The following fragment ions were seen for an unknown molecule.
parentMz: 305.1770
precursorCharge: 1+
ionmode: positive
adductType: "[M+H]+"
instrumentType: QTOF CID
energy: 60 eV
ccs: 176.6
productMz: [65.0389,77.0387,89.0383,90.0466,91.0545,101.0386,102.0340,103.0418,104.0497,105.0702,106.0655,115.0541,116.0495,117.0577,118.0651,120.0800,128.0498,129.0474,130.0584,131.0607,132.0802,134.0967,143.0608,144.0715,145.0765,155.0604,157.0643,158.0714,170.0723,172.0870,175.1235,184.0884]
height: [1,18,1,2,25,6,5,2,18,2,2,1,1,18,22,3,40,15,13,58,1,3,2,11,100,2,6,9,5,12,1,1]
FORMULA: C19H20N4
NAME: 4-[4-(2-methylphenyl)piperazin-1-yl]quinazoline
SMILES: c1nc(N2CCN(c3ccccc3C)CC2)c2ccccc2n1
